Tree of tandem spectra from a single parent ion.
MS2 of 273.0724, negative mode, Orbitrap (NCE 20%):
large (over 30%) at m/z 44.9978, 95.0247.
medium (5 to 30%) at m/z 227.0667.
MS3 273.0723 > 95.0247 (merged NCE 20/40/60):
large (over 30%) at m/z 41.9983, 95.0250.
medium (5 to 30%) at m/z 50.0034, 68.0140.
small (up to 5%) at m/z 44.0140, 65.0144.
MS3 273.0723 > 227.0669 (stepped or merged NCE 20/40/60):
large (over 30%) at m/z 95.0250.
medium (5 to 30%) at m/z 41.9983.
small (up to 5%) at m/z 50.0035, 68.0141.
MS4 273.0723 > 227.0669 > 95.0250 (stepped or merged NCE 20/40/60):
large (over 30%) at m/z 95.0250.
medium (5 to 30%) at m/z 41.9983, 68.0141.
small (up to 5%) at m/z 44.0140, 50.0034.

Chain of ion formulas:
C10H13N2O7- -(C6H10O6)-> C4H3N2O-
C10H13N2O7- -(CH2O2)-> C9H11N2O5- -(C5H8O4)-> C4H3N2O-
ADDUCT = [M+HCOO]-
FORMULA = C9H12N2O5
CLASS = Nucleosides, nucleotides, and analogues > Pyrimidine nucleosides
SMILES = O=c1ncccn1C1OC(CO)C(O)C1O
NAME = Zebularine
